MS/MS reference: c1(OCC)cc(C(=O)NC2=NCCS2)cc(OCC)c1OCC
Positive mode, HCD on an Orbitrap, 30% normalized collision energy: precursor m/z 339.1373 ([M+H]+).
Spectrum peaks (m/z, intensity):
30-100% | 209.0808 [C11H13O4+],237.1121 [C13H17O4+]
5-30% | 252.0656
0-5% | 155.0813,181.0492
